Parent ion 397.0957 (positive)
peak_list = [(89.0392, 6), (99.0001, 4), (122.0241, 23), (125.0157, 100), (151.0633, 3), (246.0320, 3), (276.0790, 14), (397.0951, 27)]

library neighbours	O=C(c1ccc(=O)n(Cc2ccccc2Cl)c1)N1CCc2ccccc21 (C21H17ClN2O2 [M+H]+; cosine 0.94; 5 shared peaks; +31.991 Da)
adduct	[M+H]+
neutral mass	396.0877
formula	C21H17ClN2O4
fragments	246.0320 C13H9ClNO2+; 125.0157 C7H6Cl+; 122.0241 C6H4NO2+; 89.0392 C7H5+
diagnostic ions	125.0157 = chlorobenzyl
smiles	O=C(Nc1cccc2c1OCCO2)c1ccc(=O)n(Cc2ccccc2Cl)c1
name	1-[(2-chlorophenyl)methyl]-N-(2,3-dihydro-1,4-benzodioxin-5-yl)-6-oxo-1,6-dihydropyridine-3-carboxamide
instrument	Bruker timsTOF Pro 2
collision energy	20/40/60 eV combined
ccs	192.8
